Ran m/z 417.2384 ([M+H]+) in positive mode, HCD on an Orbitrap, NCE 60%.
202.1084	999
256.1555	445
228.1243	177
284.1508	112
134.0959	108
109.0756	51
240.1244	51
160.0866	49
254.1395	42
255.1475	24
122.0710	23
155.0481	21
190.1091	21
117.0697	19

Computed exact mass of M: 416.2325
What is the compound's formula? C24H28N6O
Structure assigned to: 2-{1-[4-(3,5-DIMETHYL-1H-PYRAZOL-1-YL)PYRIMIDIN-2-YL]PIPERIDINE-4-CARBONYL}-1,2,3,4-TETRAHYDROISOQUINOLINE
Report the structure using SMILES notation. c1ccc2c(c1)CCN(C(=O)C1CCN(c3nccc(-n4nc(C)cc4C)n3)CC1)C2
